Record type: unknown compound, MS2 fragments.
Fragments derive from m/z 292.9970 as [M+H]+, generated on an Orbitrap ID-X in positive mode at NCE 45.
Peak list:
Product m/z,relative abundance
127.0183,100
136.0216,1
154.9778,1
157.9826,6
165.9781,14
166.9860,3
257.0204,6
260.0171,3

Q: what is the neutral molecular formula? C13H9ClN2S2
Functional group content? aniline nitrogen, benzene ring, thiazole, aryl chloride
Compound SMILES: Nc1ccc(Sc2nc3ccccc3s2)c(Cl)c1
